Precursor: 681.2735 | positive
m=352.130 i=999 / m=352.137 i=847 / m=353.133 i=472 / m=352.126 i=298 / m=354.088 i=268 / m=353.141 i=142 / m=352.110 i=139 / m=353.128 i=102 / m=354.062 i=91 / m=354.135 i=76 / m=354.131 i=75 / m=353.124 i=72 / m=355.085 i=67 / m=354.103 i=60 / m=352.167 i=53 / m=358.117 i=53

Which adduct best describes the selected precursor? [2M+Na]+
Molecular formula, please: C14H23N3O4S
Fragment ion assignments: 352.130 C14H23N3NaO4S+
Instrument: Bruker timsTOF Pro 2
Collision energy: 20 eV
CCS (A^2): 249.9
